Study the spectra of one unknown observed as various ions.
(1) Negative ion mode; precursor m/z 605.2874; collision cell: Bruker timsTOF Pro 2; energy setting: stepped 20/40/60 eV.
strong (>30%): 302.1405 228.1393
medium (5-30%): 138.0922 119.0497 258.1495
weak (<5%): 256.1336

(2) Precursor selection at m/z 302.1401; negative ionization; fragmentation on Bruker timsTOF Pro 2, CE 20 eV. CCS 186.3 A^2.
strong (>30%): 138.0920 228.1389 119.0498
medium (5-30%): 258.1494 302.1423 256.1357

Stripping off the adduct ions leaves 303.1473 from 605.2874 as [2M-H]-, 303.1474 from 302.1401 as [M-H]-.
Based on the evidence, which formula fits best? C17H21NO4
Give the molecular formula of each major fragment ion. from the [2M-H]- precursor, 302.1405 C17H20NO4-; 258.1495 C16H20NO2-; 228.1393 C15H18NO-; 138.0922 C8H12NO-; 119.0497 C8H7O-
Suggested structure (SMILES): c1(OC)ccc(CNC(=O)C2C3CCCCC32)cc1C(=O)O
Compound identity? 5-[({bicyclo[4.1.0]heptan-7-yl}formamido)methyl]-2-methoxybenzoic acid
